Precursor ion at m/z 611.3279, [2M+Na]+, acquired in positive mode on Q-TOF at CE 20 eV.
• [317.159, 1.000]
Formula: C14H22N4O3. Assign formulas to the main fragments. 317.159 C14H22N4NaO3+.
